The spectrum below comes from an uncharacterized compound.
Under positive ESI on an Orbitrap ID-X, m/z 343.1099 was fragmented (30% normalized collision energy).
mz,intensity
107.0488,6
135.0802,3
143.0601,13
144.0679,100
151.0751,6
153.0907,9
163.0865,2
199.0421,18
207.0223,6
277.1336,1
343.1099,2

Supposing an [M+H]+ ion, M works out to 343.1099 - 1.0073 = 342.1026 Da.
Exam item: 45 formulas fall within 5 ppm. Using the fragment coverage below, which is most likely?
C10H14N8O6 -2.9 ppm, 95%
C18H15FN2O4 +3.0 ppm, 95%
C18H18N2O3S -3.5 ppm, 96%
C16H12F2N6O -4.2 ppm, 91%
C10H20ClFN6O2S -4.3 ppm, 91%
Result: C18H18N2O3S explains the most MS/MS signal at -3.5 ppm, RDBE 11.
Can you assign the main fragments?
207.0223 C9H7N2O2S+, loss of C9H12O
199.0421 C9H11O3S+, loss of C9H8N2
144.0679 C9H8N2+, loss of C9H11O3S
143.0601 C9H7N2+, loss of C9H12O3S
107.0488 C7H7O+, loss of C11H12N2O2S
Substructures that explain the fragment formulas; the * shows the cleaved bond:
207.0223 *S(=O)(=O)Nc1cccc2cccnc12
199.0421 *S(=O)(=O)c1ccc(C)cc1OCC
144.0679 *Nc1cccc2cccnc12
143.0601 *Nc1cccc2cccnc12
The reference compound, CCOc1cc(C)ccc1S(=O)(=O)Nc1cccc2cccnc12, has the formula C18H18N2O3S.
